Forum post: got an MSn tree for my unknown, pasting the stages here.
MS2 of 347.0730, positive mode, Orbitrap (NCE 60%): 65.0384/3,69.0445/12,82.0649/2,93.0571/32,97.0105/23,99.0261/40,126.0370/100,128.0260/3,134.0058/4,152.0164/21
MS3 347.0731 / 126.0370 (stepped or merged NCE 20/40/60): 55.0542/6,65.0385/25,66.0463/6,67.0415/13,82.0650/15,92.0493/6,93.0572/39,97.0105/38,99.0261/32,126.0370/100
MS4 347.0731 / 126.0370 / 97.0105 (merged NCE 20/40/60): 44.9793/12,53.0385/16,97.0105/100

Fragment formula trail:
C16H16ClN4OS+, minus C10H8ClN3O gives C6H8NS+, minus CH3N gives C5H5S+
State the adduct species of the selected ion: [M+H]+. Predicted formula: C16H15ClN4OS. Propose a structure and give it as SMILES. c1ccnn1C(CNC(=O)Nc1ccccc1Cl)c1ccsc1. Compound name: 1-(2-chlorophenyl)-3-[2-(1H-pyrazol-1-yl)-2-(thiophen-3-yl)ethyl]urea.
